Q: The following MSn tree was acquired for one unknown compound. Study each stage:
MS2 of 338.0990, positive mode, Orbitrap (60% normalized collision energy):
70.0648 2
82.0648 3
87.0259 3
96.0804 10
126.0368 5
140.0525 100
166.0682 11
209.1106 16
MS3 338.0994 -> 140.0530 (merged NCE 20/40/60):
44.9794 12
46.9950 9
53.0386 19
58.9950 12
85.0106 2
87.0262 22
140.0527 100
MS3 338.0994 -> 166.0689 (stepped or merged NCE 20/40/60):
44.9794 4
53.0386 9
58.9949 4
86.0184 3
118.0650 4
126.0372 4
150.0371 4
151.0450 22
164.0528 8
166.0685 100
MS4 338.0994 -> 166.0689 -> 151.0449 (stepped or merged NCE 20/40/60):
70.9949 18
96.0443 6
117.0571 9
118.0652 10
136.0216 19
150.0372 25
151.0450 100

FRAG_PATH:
C15H20N3O2S2+ -(C8H10N2O2S)-> C7H10NS+
C15H20N3O2S2+ -(C6H8N2O2S)-> C9H12NS+ -(CH3)-> C8H9NS+
- Ionized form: [M+H]+
- Formula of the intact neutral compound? C15H19N3O2S2
- Structure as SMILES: s1c(C2CCCN(Cc3nc(C(=O)O)cs3)C2)nc(C)c1C
